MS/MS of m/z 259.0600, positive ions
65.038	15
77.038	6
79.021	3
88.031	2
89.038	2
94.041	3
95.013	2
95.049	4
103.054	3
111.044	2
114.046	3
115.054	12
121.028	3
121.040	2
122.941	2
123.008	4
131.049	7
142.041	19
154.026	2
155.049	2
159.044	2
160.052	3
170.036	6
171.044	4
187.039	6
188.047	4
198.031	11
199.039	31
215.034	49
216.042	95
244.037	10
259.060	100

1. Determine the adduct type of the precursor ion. [M+H]+
2. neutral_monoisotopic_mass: 258.0528
3. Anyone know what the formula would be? C14H10O5
4. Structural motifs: phenol; methoxy; benzene ring
5. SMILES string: COc1cc(O)c2c(=O)c3cc(O)ccc3oc2c1
6. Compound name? Gentisin
7. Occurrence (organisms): Gentiana lutea, Calophyllum teysmannii and others
8. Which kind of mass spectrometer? Orbitrap ID-X, MSn scans merged into one pseudo-MS2
9. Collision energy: stepped or merged NCE 20/40/60
